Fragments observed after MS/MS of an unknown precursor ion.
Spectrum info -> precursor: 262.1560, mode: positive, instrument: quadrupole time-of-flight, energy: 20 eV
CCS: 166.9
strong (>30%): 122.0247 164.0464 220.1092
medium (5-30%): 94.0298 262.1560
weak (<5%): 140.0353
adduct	[M+H]+
neutral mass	261.1477
precursor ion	C14H20N3O2+
fragments	220.1092 C11H14N3O2+, 164.0464 C7H6N3O2+, 94.0298 C5H4NO+
formula	C14H19N3O2
smiles	c1ccnc(-c2nc(C(C)(C)C)no2)c1OC(C)C
